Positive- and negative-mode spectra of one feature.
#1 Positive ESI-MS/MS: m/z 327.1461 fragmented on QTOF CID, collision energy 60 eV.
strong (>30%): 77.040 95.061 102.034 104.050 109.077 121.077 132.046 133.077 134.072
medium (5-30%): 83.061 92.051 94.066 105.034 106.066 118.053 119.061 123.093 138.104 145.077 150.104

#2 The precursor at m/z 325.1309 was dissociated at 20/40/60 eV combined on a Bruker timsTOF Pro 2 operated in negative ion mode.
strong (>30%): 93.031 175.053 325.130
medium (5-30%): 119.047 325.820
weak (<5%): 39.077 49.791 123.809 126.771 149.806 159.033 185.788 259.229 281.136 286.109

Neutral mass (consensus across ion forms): 326.1388 from 327.1461 as [M+H]+, 326.1382 from 325.1309 as [M-H]-
Identify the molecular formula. C17H18N4O3. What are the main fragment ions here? from the [M+H]+ precursor, 132.046 C8H6NO+; 104.050 C7H6N+; 102.034 C7H4N+; 95.061 C5H7N2+; 77.040 C6H5+. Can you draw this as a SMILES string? Cn1nccc1C1OCCC1NC(=O)Cc1noc2ccccc12.
